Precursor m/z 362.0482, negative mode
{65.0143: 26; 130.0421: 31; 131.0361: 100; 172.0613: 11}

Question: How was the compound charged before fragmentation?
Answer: [M-H]-
Question: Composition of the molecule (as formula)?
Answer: C15H14ClN5O2S
Question: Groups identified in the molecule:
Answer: sulfonamide; benzene ring; pyrazole; pyrimidine; aryl chloride
Question: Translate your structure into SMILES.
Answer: Cc1ccc(S(=O)(=O)Nc2nccc(-c3cnn(C)c3)n2)c(Cl)c1
Question: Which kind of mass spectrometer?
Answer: Bruker timsTOF Pro 2
Question: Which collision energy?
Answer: 60 eV
Question: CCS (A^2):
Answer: 191.7
